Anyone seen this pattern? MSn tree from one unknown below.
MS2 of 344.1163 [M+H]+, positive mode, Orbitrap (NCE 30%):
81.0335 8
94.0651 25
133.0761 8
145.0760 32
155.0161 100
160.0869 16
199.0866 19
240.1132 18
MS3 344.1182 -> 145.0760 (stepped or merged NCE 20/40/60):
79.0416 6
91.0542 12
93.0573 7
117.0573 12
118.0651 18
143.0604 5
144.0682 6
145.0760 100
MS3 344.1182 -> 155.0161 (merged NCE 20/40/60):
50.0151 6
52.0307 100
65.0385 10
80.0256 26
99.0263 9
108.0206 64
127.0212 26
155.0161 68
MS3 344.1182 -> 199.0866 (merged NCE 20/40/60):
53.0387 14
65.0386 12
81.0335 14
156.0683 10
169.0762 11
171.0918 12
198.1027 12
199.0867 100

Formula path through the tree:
C16H18N5O2S+ -(C9H11N5)-> C7H7O2S+
1. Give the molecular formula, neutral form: C16H17N5O2S
2. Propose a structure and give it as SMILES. CSCc1ccc(C(=O)Nc2nnn(Cc3ccncc3)c2C)o1
